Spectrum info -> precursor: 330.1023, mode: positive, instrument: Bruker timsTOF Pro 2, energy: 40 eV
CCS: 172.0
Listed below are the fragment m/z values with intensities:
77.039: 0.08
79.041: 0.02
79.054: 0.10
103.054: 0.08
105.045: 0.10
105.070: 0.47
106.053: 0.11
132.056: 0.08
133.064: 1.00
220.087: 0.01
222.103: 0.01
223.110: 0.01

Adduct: [M+H]+. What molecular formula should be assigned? C15H15N5O2S. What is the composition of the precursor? C15H16N5O2S+. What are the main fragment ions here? 105.070 C8H9+; 103.054 C8H7+; 79.054 C6H7+; 77.039 C6H5+. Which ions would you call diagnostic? 77.039 = phenyl. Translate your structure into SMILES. Cc1ccc(C)c(S(=O)(=O)Nc2ccccc2-n2cnnn2)c1.
